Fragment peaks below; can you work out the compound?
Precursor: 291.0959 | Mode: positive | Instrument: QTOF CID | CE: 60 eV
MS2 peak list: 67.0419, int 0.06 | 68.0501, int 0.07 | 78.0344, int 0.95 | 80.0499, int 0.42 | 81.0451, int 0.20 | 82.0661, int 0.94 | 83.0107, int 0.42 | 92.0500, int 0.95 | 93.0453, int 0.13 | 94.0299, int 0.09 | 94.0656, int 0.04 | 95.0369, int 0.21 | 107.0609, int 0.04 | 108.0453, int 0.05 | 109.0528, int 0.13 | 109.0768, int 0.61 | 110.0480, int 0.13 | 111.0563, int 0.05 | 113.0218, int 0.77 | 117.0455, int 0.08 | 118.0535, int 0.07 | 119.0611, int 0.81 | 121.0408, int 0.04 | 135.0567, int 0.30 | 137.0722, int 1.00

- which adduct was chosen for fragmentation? [M+H]+
- Which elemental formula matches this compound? C12H13F3N2O3
- Chemical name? 1-{1H,2H,3H-pyrido[2,3-b][1,4]oxazin-1-yl}-3-(2,2,2-trifluoroethoxy)propan-1-one
- What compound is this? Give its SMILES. O=C(CCOCC(F)(F)F)N1CCOc2ncccc21
